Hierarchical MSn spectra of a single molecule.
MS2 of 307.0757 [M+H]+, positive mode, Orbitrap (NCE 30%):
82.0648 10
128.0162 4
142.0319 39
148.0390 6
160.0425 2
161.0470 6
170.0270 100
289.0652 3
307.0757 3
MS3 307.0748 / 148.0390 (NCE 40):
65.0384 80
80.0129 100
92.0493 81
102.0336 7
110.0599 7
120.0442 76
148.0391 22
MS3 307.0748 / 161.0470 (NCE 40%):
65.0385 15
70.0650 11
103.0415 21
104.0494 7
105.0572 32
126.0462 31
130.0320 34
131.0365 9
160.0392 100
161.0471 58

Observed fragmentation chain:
C14H15N2O4S+, minus C6H9NO2S gives C8H6NO2+
C14H15N2O4S+, minus C5H8NO2S gives C9H7NO2+
{"formula": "C14H14N2O4S", "smiles": "Cc1nc(SCC(=O)Nc2ccc3c(c2)OCO3)oc1C", "name": "N-(1,3-benzodioxol-5-yl)-2-[(4,5-dimethyl-1,3-oxazol-2-yl)sulfanyl]acetamide"}
